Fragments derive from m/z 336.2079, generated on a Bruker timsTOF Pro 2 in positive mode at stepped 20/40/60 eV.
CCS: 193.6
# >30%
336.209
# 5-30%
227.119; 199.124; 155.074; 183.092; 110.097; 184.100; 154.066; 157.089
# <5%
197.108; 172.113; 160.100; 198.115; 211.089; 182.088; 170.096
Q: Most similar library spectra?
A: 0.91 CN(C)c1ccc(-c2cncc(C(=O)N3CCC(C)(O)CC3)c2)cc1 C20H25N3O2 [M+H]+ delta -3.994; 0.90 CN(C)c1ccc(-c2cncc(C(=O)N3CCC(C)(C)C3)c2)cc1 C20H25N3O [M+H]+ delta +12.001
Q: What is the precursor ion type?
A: [M+H]+
Q: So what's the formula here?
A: C21H25N3O
Q: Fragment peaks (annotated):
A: 227.119 C14H15N2O+, 199.124 C13H15N2+, 197.108 C13H13N2+, 184.100 C12H12N2+, 183.092 C12H11N2+, 155.074 C11H9N+, 154.066 C11H8N+, 110.097 C7H12N+
Q: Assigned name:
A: 4-(5-{5-azaspiro[2.5]octane-5-carbonyl}pyridin-3-yl)-N,N-dimethylaniline
Q: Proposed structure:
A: CN(C)c1ccc(-c2cncc(C(=O)N3CCCC4(CC4)C3)c2)cc1
